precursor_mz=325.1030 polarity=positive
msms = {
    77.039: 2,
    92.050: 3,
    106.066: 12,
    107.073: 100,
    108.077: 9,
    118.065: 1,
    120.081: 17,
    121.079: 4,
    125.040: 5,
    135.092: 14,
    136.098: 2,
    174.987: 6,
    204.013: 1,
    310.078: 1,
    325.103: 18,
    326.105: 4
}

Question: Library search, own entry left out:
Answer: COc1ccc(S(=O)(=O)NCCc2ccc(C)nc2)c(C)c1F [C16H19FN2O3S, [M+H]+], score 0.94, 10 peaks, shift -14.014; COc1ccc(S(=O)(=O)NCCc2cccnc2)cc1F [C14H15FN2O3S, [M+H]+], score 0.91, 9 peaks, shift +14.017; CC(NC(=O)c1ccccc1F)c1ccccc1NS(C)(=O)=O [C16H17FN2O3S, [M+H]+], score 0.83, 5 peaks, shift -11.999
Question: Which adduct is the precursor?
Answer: [M+H]+
Question: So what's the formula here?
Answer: C15H17FN2O3S
Question: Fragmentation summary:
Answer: 120.081 C8H10N+; 107.073 C7H9N+; 106.066 C7H8N+
Question: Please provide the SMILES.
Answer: COc1cc(S(=O)(=O)NCCc2ccc(C)nc2)ccc1F
Question: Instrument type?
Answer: Bruker timsTOF Pro 2
Question: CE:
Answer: 40 eV
Question: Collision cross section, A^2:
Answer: 174.4
